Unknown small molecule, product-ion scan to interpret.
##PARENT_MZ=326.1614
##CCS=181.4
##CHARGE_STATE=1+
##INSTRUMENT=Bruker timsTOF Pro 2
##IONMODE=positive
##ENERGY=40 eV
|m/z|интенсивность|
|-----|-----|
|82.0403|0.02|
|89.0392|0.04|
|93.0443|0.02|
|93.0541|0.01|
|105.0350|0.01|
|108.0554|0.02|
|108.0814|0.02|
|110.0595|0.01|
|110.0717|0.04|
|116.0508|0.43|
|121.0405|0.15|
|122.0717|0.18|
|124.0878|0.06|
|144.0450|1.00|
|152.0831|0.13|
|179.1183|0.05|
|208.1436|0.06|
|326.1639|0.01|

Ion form [M+H]+; neutral M computed as 326.1614 - 1.0073 = 325.1541.
Formula: C17H19N5O2, +0.8 ppm, RDBE 11 (one of 30 candidates at 10 ppm).
Interpreting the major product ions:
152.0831 C7H10N3O+, loss of C10H10N2O
144.0450 C9H6NO+, loss of C8H14N4O
124.0878 C6H10N3+, loss of C11H10N2O2
122.0717 C6H8N3+, loss of C11H12N2O2
121.0405 C6H5N2O+, loss of C11H15N3O
116.0508 C8H6N+, loss of C9H14N4O2
110.0717 C5H8N3+, loss of C12H12N2O2
89.0392 C7H5+, loss of C10H15N5O2
Formula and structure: C17H19N5O2; Cc1cc(C#N)ccc1C(=O)N(C)CC1OCCC1c1ncn[nH]1
Stereochemical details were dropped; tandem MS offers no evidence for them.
